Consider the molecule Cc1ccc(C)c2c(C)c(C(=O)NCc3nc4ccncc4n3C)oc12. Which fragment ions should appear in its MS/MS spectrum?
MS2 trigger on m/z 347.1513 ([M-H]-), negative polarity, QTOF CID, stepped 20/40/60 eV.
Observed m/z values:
**dominant** 132.0564 347.1538
**intermediate** 116.0253 159.0807 187.0602
**minor** 117.0355
Collision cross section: 192.2
